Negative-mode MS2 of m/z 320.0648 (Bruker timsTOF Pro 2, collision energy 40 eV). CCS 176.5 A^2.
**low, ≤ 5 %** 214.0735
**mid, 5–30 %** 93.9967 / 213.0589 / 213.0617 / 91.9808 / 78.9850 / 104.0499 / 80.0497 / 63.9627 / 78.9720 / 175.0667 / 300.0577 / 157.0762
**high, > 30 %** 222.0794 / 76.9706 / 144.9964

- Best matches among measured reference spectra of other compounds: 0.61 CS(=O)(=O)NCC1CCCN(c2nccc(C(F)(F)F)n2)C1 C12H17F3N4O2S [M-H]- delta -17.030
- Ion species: [M-H]-
- Provide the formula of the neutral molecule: C12H17ClFN3O2S
- Proposed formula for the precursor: C12H16ClFN3O2S-
- Note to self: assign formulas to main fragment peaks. 222.0794 C11H13ClN3-, 144.9964 C5H3ClFN2-, 76.9706 CHO2S-
- Any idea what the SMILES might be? CS(=O)(=O)NCC1CCCN(c2ncc(Cl)cc2F)C1
